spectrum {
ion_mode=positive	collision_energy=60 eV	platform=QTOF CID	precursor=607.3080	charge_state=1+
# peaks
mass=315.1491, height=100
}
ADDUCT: [2M+Na]+
NEUTRAL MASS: 292.1587
FORMULA: C16H21FN2O2
